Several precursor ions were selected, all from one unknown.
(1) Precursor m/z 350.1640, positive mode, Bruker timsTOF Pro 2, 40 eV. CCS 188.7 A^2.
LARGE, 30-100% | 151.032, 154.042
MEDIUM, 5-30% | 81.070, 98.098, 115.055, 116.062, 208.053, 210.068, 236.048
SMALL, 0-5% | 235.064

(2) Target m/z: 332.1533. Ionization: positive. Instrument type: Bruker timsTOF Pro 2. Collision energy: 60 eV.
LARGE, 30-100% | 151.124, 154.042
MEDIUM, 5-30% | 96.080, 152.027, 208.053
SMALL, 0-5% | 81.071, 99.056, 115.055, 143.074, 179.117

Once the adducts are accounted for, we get 349.1567 from 350.1640 as [M+H]+; 349.1566 from 332.1533 as [M+H-H2O]+.
Question: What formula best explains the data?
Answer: C18H24ClN3O2
Question: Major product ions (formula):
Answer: from the [M+H-H2O]+ precursor, 208.053 C11H11ClNO+, 154.042 C8H9ClN+, 152.027 C8H7ClN+, 151.124 C9H15N2+, 96.080 C6H10N+
Question: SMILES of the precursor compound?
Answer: CN1C(=O)CC(C(=O)NC2CCCC2CN)C1c1cccc(Cl)c1
Question: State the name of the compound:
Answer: N-[2-(aminomethyl)cyclopentyl]-2-(3-chlorophenyl)-1-methyl-5-oxopyrrolidine-3-carboxamide
